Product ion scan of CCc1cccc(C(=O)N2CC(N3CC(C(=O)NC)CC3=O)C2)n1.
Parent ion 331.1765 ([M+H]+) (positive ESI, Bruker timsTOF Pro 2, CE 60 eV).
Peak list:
140.0704:5[C7H10NO2+] 133.0768:2[C8H9N2+] 126.0552:20[C6H8NO2+] 122.0601:8[C7H8NO+] 106.0655:100[C7H8N+] 98.0603:7[C5H8NO+] 96.0810:6[C6H10N+] 95.0494:3[C6H7O+] 94.0653:8[C6H8N+] 86.0604:2[C4H8NO+] 79.0545:100 77.0388:41[C6H5+] 68.0498:2[C4H6N+]
CCS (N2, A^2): 174.9
